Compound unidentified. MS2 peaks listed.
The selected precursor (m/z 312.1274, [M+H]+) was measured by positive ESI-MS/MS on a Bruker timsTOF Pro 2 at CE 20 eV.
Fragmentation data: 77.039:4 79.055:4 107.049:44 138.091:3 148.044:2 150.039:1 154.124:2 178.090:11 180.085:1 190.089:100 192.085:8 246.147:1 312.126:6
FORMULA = C15H21NO4S
GROUPS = amide; benzene ring
NAME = N-(1,1-dioxo-1lambda6-thiolan-3-yl)-2-phenoxy-N-propylacetamide
SMILES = O=C(COc1ccccc1)N(CCC)C1CCS(=O)(=O)C1
